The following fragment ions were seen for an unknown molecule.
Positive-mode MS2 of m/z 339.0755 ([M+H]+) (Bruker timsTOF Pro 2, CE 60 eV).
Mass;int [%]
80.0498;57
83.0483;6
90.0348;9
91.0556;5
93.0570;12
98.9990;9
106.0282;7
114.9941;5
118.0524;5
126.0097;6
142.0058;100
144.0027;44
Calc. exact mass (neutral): 338.0669
What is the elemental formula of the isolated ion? C15H16ClN2O5+
Top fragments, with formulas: 142.0058 C6H5ClNO+, 98.9990 C5H4Cl+, 93.0570 C6H7N+, 90.0348 C6H4N+, 80.0498 C5H6N+
Calculated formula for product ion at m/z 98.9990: C5H4Cl+
If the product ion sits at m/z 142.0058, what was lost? C9H11NO4
What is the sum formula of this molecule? C15H15ClN2O5
How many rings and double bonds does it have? 9
Contained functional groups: carboxylic acid, amide, nitrile, benzene ring, aryl chloride
SMILES: O=C(Nc1ccc(OCC(=O)O)c(Cl)c1)C1(C#N)CCOCC1
Compound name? 2-[2-chloro-4-(4-cyanooxane-4-amido)phenoxy]acetic acid
